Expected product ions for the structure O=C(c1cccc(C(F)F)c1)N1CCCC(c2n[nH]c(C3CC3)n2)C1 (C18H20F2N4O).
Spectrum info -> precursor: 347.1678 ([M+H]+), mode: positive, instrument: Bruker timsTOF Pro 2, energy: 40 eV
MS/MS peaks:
109.045; 4 (C7H6F+) | 127.036; 18 (C7H5F2+) | 137.040; 21 (C8H6FO+) | 155.031; 100 (C8H5F2O+) | 176.119; 4 (C10H14N3+) | 191.130; 3 | 307.156; 4 (C18H19N4O+) | 327.162; 4 (C18H20FN4O+)
